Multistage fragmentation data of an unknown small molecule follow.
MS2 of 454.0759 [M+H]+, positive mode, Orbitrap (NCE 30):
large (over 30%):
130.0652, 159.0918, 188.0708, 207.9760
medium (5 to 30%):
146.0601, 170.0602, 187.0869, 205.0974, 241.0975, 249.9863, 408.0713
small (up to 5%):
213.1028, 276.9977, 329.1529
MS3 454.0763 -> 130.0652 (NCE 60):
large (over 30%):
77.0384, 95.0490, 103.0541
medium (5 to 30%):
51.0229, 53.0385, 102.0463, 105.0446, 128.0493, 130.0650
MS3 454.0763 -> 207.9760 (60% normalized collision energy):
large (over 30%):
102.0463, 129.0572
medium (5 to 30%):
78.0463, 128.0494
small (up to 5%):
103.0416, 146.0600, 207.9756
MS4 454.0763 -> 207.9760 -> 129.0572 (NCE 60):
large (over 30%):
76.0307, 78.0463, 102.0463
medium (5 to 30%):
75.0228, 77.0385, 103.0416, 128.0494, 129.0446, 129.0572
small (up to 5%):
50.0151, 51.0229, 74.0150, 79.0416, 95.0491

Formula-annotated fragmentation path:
C22H21BrN3O3+ -(C13H13BrN2O3)-> C9H8N+
C22H21BrN3O3+ -(C13H14N2O3)-> C9H7BrN+ -(Br)-> C9H7N+
Top-ranked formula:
C22H20BrN3O3
Candidate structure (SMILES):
O=C(CCn1ccc2ccc(Br)cc21)NC(Cc1c[nH]c2ccccc12)C(=O)O
